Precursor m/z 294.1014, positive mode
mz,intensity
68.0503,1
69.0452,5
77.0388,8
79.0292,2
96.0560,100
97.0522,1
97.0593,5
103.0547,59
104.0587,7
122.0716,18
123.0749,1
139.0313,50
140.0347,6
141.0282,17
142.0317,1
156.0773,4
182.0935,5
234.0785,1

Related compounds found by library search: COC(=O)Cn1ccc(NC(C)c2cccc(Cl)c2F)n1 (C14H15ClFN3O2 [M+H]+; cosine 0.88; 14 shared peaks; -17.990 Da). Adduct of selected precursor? [M+H]+. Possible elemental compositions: C11H17ClFN3O3 (-0.4 ppm), C7H15F4N5OS (+2.7 ppm), C14H16ClN3O2 (+3.5 ppm), C7H18F2N3O5P (-3.7 ppm), C12H12FN5O3 (+5.8 ppm); 37 CHNOPSFCl formulas within 10 ppm. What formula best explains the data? C14H16ClN3O2. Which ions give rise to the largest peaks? 156.0773 C6H10N3O2+; 139.0313 C8H8Cl+; 122.0716 C6H8N3+; 103.0547 C8H7+; 96.0560 C4H6N3+; 77.0388 C6H5+; 69.0452 C3H5N2+. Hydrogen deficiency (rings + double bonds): 8. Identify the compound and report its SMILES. c1cccc(C(C)Nc2ccn(CC(=O)OC)n2)c1Cl. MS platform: Bruker timsTOF Pro 2. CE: 40 eV. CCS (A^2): 161.2.
